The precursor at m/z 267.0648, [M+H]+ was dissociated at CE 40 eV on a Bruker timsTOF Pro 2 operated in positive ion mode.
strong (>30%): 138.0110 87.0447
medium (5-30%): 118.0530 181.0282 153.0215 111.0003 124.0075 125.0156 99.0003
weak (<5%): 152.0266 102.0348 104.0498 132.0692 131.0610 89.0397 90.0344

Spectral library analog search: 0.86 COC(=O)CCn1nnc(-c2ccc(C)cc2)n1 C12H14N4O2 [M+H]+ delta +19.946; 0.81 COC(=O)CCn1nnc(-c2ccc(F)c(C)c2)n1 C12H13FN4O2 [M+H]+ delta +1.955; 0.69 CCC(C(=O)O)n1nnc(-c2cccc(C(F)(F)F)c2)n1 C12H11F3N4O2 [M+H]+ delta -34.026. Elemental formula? C11H11ClN4O2. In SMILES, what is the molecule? COC(=O)CCn1nnc(-c2ccc(Cl)cc2)n1.
